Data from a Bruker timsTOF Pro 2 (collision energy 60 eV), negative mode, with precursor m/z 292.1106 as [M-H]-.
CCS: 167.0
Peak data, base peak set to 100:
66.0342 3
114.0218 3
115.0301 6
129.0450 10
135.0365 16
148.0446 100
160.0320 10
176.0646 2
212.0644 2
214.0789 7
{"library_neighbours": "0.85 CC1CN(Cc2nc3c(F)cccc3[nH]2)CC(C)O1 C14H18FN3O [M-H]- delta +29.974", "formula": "C14H16FN3O3", "fragments": "214.0789 C12H9FN3-; 160.0320 C8H3FN3-; 148.0446 C8H5FN2-; 135.0365 C7H4FN2-; 129.0450 C8H5N2-", "rdbe": "8", "smiles": "COC(=O)C1CC(O)CN1Cc1nc2c(F)cccc2[nH]1"}
